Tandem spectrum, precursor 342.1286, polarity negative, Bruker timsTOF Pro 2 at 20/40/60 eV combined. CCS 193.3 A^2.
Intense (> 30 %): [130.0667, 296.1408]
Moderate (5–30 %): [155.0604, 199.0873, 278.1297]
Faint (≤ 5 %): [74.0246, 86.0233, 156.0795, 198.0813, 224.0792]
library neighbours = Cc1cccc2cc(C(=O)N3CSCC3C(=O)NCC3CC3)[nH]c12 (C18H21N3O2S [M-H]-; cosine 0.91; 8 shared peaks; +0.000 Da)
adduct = [M-H]-
formula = C18H21N3O2S
smiles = Cc1ccc2cc(C(=O)N3CSCC3C(=O)NCC3CC3)[nH]c2c1
